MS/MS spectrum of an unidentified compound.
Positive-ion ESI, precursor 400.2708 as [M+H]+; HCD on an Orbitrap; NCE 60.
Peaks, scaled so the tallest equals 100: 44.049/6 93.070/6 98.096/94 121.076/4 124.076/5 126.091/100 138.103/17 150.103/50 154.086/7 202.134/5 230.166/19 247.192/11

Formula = C22H33N5O2
Smiles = CCc1nc(C)cc(N2CCC3(NC(=O)CN4CCCCCC4=O)CCCC23)n1
